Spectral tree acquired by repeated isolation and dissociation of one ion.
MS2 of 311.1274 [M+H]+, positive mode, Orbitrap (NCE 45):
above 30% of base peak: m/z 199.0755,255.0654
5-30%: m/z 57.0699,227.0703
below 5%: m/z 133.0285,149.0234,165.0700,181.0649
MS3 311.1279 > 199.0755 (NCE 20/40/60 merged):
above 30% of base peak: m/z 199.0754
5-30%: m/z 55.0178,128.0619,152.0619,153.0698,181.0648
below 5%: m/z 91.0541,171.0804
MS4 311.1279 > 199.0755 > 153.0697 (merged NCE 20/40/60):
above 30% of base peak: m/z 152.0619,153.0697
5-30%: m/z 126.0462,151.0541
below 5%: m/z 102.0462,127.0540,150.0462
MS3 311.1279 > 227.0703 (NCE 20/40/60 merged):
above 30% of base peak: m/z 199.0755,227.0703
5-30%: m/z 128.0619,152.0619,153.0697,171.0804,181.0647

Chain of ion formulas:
C19H19O4+ -(C5H8O)-> C14H11O3+
1. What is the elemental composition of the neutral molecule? C19H18O4
2. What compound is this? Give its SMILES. CCCCOc1ccc(-c2cc3ccc(O)cc3oc2=O)cc1
